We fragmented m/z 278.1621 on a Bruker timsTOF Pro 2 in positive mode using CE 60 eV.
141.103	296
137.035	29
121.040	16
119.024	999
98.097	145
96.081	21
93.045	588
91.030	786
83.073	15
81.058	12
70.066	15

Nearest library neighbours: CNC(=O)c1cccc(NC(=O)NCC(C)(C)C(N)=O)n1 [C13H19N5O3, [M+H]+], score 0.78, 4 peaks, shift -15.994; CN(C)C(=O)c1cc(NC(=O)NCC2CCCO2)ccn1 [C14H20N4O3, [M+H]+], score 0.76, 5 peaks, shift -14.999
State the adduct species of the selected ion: [M+H]+
Formula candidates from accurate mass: C10H20FN5O3 (-0.7 ppm), C11H24N3O3P (-2.5 ppm), C12H24ClN3O2 (-3.2 ppm), C13H19N5O2 (+3.4 ppm), C12H23NO6 (+8.2 ppm); 10 CHNOPSFCl formulas within 10 ppm
Which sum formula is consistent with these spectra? C13H19N5O2
Substructures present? amide; tertiary amine; urea; pyridine; piperidine
Compound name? 6-{[(1-methylpiperidin-4-yl)carbamoyl]amino}pyridine-2-carboxamide
Can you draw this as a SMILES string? CN1CCC(NC(=O)Nc2cccc(C(N)=O)n2)CC1
